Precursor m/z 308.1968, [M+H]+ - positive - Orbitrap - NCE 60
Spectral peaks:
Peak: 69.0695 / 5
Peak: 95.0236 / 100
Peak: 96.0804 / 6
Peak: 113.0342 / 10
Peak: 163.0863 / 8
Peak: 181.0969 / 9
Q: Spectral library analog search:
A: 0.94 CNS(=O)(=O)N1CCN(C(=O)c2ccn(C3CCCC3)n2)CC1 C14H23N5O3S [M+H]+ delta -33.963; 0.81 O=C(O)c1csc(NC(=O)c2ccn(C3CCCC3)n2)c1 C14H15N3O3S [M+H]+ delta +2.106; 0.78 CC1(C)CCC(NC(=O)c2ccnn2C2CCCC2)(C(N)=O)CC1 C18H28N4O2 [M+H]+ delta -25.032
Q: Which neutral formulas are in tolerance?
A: C16H25N3O3 (-0.2 ppm), C14H27F2N3S (+0.5 ppm), C9H25N9OS (-2.5 ppm), C11H26ClN7O (+2.6 ppm), C13H26FN3O4 (-3.9 ppm); 7 CHNOPSFCl formulas within 5 ppm
Q: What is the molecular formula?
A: C16H25N3O3
Q: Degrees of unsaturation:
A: 6
Q: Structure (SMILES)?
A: COCC1(O)CCN(C(=O)c2ccn(C3CCCC3)n2)CC1
